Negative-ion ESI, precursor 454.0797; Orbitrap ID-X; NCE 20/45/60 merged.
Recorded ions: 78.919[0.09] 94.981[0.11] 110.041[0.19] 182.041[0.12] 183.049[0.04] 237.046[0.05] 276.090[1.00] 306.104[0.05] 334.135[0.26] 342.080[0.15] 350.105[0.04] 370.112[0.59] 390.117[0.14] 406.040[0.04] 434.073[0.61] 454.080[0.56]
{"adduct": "[M-H]-", "neutral_mass": "455.0882", "precursor_ion": "C20H19ClF2N3O3S-", "fragments": "434.073 C20H18ClFN3O3S-; 406.040 C18H14ClFN3O3S-; 110.041 C6H5FN-", "formula": "C20H20ClF2N3O3S", "smiles": "c1(S(=O)(=O)Nc2ccccc2F)cc(C(=O)N2CCN3CCCC3C2)c(Cl)cc1F"}
